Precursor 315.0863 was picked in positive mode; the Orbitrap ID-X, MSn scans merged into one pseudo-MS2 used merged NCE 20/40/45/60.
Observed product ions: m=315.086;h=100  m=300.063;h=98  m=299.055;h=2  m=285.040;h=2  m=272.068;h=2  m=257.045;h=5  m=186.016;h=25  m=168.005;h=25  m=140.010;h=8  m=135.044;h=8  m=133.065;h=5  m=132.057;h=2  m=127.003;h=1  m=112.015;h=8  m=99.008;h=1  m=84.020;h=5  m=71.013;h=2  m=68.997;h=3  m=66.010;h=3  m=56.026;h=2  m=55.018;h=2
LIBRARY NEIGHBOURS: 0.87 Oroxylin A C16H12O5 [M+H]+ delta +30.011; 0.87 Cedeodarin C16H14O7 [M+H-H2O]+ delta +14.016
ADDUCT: [M+H]+
NEUTRAL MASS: 314.0790
FORMULA: C17H14O6
FRAGMENTS: 300.063 C16H12O6+; 257.045 C14H9O5+; 135.044 C8H7O2+
CLASS: Phenylpropanoids and polyketides > Flavonoids
SMILES: COc1ccc(-c2cc(=O)c3c(O)c(OC)c(O)cc3o2)cc1
NAME: Pectolinarigenin
